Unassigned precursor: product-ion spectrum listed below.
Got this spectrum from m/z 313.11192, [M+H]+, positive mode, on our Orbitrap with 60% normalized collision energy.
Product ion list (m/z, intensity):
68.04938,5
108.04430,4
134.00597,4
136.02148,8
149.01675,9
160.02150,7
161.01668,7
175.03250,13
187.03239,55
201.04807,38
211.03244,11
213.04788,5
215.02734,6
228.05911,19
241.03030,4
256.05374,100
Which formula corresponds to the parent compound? C16H16N4OS. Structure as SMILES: CC(=NC1CC1)c1c(C)[nH]n(-c2nc3ccccc3s2)c1=O. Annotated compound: (4Z)-2-(1,3-benzothiazol-2-yl)-4-[1-(cyclopropylamino)ethylidene]-5-methyl-2,4-dihydro-3H-pyrazol-3-one.
